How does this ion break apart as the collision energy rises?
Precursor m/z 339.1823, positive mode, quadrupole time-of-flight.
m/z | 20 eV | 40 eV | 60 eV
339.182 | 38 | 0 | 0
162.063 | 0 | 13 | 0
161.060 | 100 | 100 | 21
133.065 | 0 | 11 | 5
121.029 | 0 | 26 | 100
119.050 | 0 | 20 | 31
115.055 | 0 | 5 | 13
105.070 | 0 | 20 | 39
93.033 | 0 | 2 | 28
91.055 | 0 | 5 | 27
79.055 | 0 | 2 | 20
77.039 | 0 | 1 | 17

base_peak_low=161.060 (C10H9O2+); base_peak_high=121.029 (C7H5O2+)
- Precursor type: [M+H]+
- Molecular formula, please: C19H22N4O2
- Enter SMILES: C=CCOc1ccc(C(=O)N2CCC(Nc3cccnn3)CC2)cc1
